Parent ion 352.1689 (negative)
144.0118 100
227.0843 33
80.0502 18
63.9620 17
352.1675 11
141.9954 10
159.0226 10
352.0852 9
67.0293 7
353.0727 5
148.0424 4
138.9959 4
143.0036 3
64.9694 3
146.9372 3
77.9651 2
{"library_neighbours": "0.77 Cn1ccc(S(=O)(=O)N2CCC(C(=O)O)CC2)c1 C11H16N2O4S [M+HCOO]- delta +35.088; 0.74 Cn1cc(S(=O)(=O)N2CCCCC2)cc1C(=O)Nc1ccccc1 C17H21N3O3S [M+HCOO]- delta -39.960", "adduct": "[M-H]-", "formula": "C17H27N3O3S", "class": "Carboxylic acid derivatives", "smiles": "Cn1cc(S(=O)(=O)N2CCCCC2)cc1C(=O)NC1CCCCC1", "instrument": "Orbitrap ID-X, MSn scans merged into one pseudo-MS2", "collision_energy": "stepped or merged NCE 20/30/40/60"}
